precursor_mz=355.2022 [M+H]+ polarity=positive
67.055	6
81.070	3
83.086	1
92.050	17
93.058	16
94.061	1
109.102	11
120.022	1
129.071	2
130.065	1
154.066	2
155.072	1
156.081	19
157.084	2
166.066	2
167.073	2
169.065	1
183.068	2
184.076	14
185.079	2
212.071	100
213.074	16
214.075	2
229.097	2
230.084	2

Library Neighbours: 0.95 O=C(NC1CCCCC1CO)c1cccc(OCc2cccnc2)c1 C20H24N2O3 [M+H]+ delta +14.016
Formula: C21H26N2O3
Fragments: 212.071 C13H10NO2+, 184.076 C12H10NO+, 156.081 C11H10N+, 109.102 C8H13+, 93.058 C6H7N+, 92.050 C6H6N+, 81.070 C6H9+, 67.055 C5H7+
Smiles: CC(C)C1CC(NC(=O)c2cccc(OCc3cccnc3)c2)CCO1
Name: N-[2-(propan-2-yl)oxan-4-yl]-3-[(pyridin-3-yl)methoxy]benzamide
Instrument: Bruker timsTOF Pro 2
Collision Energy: 40 eV
Ccs: 193.9
